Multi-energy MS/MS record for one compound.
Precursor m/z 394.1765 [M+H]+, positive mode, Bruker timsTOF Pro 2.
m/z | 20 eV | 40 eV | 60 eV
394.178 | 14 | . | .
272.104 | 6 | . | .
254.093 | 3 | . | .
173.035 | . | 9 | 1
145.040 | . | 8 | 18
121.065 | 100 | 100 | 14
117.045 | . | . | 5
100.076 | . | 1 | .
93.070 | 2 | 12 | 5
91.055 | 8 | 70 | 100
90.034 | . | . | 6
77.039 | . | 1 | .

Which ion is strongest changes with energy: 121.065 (C8H9O+) at the low end, 91.055 (C7H7+) at the high end.
{"formula": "C22H23N3O4", "smiles": "COc1ccccc1COC1CCN(C(=O)c2n[nH]c3ccccc3c2=O)CC1"}
